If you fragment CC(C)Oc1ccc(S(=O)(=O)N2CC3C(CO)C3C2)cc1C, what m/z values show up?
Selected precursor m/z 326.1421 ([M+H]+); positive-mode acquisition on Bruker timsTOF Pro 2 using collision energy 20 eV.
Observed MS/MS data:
strong (>30%): 171.0114 213.0583
medium (5-30%): 79.0549 96.0814 97.0655 107.0496 230.0851 326.1424
weak (<5%): 94.0660 112.0762 123.0446 242.0852
Collision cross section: 181.1
